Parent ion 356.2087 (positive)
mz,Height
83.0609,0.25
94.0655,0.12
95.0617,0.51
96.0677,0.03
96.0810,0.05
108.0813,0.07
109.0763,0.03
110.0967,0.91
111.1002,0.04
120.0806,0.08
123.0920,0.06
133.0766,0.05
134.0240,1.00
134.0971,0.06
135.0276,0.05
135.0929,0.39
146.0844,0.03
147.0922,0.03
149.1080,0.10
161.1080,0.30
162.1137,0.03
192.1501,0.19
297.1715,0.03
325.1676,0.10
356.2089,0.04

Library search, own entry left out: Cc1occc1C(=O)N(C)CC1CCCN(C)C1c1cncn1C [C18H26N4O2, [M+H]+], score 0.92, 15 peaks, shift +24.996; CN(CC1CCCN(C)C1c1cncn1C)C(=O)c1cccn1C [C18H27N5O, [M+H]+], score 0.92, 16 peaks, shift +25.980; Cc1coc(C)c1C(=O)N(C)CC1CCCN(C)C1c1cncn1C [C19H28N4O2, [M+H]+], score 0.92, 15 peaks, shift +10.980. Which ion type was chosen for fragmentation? [M+H]+. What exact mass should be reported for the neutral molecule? 355.2008. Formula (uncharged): C19H25N5O2. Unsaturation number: 10. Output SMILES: Cc1oc(C#N)cc1C(=O)N(C)CC1CCCN(C)C1c1cncn1C. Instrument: Bruker timsTOF Pro 2. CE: 40 eV. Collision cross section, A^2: 189.3.
